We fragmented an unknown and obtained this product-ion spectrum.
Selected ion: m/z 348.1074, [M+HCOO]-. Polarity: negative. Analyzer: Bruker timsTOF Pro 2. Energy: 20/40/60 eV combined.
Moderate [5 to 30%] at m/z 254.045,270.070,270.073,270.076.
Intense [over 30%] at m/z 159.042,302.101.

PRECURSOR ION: C15H17F3NO5-
FORMULA: C14H16F3NO3
SMILES: C(=O)(OC)C(C)(C)NC(=O)Cc1ccc(C(F)(F)F)cc1
